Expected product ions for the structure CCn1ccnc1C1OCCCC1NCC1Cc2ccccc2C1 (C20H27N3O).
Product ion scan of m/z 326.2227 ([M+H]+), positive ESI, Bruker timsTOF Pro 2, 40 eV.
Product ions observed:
- Strong (> 30 %): 109.077 [C6H9N2+], 179.119 [C10H15N2O+]
- Medium (5–30 %): 81.045 [C4H5N2+], 110.084 [C6H10N2+], 111.092 [C6H11N2+], 123.092 [C7H11N2+], 131.087 [C10H11+], 137.072 [C7H9N2O+], 149.109 [C9H13N2+], 151.088 [C8H11N2O+], 151.124 [C9H15N2+], 216.139 [C14H18NO+]
